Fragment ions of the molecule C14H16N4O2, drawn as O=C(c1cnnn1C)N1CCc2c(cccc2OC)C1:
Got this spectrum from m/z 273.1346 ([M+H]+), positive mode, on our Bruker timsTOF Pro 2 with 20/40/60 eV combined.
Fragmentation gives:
91.0550 [6], 115.0551 [4], 117.0704 [3], 139.0620 [6], 144.0816 [3], 146.0616 [8], 162.0921 [3], 172.0769 [6], 175.0641 [13], 190.0874 [9], 273.1356 [100]
CCS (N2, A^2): 166.3
